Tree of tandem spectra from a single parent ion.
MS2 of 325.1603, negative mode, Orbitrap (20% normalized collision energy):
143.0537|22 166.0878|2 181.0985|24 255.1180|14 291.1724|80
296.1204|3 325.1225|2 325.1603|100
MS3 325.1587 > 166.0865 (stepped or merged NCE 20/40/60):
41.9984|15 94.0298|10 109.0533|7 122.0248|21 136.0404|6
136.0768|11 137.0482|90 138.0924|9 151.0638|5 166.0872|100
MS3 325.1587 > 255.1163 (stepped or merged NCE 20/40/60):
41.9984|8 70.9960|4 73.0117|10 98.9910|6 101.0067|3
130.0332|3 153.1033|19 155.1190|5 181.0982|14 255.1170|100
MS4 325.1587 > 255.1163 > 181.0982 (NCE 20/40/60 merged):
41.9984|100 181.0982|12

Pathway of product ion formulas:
C16H25N2O3S- -(C7H13NOS)-> C9H12NO2-
C16H25N2O3S- -(C4H6O)-> C12H19N2O2S- -(C3H6S)-> C9H13N2O2-
adduct	[M-H]-
formula	C16H26N2O3S
smiles	CCC1SC(CC)C(=O)N(CC(=O)NC2CCCCC2)C1=O
name	N-cyclohexyl-2-(2,6-diethyl-3,5-dioxothiomorpholin-4-yl)acetamide
